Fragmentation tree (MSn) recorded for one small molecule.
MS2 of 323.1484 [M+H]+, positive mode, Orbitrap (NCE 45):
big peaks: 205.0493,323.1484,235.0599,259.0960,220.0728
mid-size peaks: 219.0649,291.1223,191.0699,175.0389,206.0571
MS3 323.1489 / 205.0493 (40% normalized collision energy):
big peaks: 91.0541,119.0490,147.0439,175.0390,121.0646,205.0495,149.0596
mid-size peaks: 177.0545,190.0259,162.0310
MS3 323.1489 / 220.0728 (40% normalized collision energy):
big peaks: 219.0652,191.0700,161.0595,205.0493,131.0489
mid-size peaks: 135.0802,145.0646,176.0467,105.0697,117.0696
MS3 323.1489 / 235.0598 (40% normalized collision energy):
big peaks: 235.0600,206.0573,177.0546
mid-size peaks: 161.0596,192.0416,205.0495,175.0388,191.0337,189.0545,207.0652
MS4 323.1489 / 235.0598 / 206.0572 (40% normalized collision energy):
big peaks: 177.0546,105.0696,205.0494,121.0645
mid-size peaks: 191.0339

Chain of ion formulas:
C17H23O6+, minus C6H14O2 gives C11H9O4+
C17H23O6+, minus C5H11O2 gives C12H12O4+
C17H23O6+, minus C5H12O gives C12H11O5+, minus CHO gives C11H10O4+
What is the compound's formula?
C17H22O6
Elucidated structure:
COc1cc2oc(=O)ccc2c(OC)c1CC(O)C(C)(C)OC
Record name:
6-[(2S)-2-hydroxy-3-methoxy-3-methylbutyl]-5,7-dimethoxychromen-2-one
